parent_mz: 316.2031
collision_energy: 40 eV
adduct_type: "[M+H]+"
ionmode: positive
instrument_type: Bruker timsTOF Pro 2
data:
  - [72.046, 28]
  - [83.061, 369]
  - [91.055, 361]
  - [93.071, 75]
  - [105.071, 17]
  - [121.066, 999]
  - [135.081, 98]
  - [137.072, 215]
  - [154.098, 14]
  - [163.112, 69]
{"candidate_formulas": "C10H27ClFN7O (+2.7 ppm), C18H25N3O2 (+3.6 ppm), C8H23F2N9O2 (+4.9 ppm); 19 CHNOPSFCl formulas within 10 ppm", "formula": "C18H25N3O2", "precursor_ion": "C18H26N3O2+", "fragments": "137.072 C7H9N2O+, 121.066 C8H9O+, 93.071 C7H9+, 91.055 C7H7+, 83.061 C4H7N2+", "smiles": "COc1ccccc1CC(C)(C)NC(=O)CCn1cc(C)cn1"}
